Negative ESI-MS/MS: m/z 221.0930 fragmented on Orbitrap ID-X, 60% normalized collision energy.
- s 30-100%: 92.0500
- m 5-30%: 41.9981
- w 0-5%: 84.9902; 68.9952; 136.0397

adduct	[M-H]-
formula	C11H14N2O3
fragments	92.0500 C6H6N-, 41.9981 CNO-
diagnostic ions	41.9981 = cyanate
smiles	CC(C)NC(=O)Nc1cccc(C(=O)O)c1
